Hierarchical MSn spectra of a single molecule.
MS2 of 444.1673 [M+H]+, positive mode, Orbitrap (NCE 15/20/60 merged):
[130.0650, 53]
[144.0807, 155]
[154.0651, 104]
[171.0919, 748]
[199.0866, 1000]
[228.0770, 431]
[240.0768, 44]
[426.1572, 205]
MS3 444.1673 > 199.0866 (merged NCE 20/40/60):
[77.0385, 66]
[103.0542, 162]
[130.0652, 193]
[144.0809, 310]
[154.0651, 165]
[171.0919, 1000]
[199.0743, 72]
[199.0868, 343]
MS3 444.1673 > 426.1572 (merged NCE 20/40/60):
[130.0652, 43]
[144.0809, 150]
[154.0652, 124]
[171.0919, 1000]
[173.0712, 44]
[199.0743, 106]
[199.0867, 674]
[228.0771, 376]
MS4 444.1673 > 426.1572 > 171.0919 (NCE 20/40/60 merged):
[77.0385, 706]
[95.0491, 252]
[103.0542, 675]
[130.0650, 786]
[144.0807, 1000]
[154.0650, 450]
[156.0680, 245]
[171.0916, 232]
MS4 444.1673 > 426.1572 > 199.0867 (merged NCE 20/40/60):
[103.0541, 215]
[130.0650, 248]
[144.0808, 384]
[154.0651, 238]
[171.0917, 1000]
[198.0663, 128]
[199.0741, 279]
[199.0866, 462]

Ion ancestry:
C24H22N5O4+ -(C12H11N3O3)-> C12H11N2O+
C24H22N5O4+ -(H2O)-> C24H20N5O3+ -(C13H9N3O3)-> C11H11N2+
C24H22N5O4+ -(H2O)-> C24H20N5O3+ -(C12H9N3O2)-> C12H11N2O+
- Neutral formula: C24H21N5O4
- To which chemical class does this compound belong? Diazanaphthalenes / Benzodiazines
- Which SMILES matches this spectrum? CC1C(=O)N2c3ccccc3C3(O)CC4C(=O)NC(C)(c5nc6ccccc6c(=O)n54)N1C23
- Structure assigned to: BRD-K35234321-001-01-9
- Detected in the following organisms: Aspergillus fumigatus
